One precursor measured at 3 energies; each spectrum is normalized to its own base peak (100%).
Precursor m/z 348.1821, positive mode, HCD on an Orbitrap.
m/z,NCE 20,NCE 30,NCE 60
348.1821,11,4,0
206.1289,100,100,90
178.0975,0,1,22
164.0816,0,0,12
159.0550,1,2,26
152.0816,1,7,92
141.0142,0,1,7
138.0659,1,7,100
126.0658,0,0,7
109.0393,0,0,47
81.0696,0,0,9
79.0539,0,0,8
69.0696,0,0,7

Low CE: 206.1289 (C11H16N3O+) most intense. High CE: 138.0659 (C6H8N3O+) most intense.
Q: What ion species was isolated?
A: [M+H]+
Q: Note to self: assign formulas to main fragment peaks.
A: 206.1289 C11H16N3O+; 178.0975 C9H12N3O+; 164.0816 C8H10N3O+; 159.0550 C9H7N2O+; 152.0816 C7H10N3O+; 138.0659 C6H8N3O+; 109.0393 C5H5N2O+
Q: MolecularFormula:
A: C17H22FN5O2
Q: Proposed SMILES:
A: CCc1ncnc(OCC2CCN(c3nccc(OC)n3)CC2)c1F
Q: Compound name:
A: 2-(4-{[(6-ethyl-5-fluoropyrimidin-4-yl)oxy]methyl}piperidin-1-yl)-4-methoxypyrimidine
